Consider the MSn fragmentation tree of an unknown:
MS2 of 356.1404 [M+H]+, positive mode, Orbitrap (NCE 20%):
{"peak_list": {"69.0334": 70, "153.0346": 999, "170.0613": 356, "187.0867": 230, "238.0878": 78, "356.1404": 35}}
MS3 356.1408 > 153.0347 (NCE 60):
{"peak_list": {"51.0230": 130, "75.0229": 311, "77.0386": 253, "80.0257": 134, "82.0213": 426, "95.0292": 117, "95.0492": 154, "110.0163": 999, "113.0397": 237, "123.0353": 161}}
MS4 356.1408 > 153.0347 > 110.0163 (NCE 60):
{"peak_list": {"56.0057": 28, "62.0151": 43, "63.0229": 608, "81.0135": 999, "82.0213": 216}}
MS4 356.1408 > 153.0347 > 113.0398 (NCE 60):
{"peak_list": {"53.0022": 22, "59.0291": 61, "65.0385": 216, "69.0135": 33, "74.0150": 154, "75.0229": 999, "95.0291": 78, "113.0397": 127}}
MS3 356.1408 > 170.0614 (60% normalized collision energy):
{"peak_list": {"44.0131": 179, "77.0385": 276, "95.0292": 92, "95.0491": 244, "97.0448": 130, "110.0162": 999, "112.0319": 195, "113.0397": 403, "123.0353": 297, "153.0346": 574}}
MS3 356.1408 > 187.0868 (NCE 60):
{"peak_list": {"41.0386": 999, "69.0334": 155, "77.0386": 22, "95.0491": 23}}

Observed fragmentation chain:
C19H19FN3O3+ -(C11H13N3O)-> C8H6FO2+ -(C2H3O)-> C6H3FO+
C19H19FN3O3+ -(C11H13N3O)-> C8H6FO2+ -(C2O)-> C6H6FO+
C19H19FN3O3+ -(C11H10N2O)-> C8H9FNO2+
C19H19FN3O3+ -(C8H8FNO2)-> C11H11N2O+
FORMULA: C19H18FN3O3
SMILES: COc1ccc(C(=O)NCC(C)c2nc(-c3ccccc3)no2)c(F)c1
